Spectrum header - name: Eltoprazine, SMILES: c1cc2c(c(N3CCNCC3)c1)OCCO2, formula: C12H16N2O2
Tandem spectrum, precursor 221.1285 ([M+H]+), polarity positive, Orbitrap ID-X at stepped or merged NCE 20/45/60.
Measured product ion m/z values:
s [> 30 %]: 178.0861 221.1284 | m [5–30 %]: 109.0282 122.0598 150.0547 164.0704 176.0705 | w [≤ 5 %]: 55.0177 94.0648 106.0648 120.0441 134.0598
